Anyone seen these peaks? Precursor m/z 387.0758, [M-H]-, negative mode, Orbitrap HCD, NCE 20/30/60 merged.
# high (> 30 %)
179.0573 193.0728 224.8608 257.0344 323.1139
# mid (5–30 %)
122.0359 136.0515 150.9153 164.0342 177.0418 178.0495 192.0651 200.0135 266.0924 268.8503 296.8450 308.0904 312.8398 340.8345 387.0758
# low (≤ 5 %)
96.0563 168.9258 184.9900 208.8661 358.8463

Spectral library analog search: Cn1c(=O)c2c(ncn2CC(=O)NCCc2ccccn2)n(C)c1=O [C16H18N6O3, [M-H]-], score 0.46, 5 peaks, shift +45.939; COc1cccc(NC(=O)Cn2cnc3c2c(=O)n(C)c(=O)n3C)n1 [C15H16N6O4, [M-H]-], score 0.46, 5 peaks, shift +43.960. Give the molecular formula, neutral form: C17H16N4O5S. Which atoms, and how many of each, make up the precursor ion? C17H15N4O5S-. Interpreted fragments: 257.0344 C8H9N4O4S-; 193.0728 C8H9N4O2-; 179.0573 C7H7N4O2-. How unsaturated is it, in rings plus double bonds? 12. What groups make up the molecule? sulfone; phenol; benzene ring; imidazole; pyrimidine; alkyne. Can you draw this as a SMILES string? Cn1c(=O)c2c(nc(S(C)(=O)=O)n2C)n(CC#Cc2cccc(O)c2)c1=O.
